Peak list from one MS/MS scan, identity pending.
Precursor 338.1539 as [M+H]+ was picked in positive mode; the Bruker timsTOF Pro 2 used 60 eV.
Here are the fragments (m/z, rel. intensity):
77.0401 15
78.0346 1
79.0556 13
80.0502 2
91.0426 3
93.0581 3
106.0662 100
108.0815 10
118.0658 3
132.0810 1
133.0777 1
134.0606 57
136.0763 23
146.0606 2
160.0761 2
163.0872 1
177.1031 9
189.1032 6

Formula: C16H23N3O3S
Name: 3-[4-(2,6-dimethylpyridine-3-carbonyl)piperazin-1-yl]-1lambda6-thiolane-1,1-dione
Smiles: Cc1ccc(C(=O)N2CCN(C3CCS(=O)(=O)C3)CC2)c(C)n1
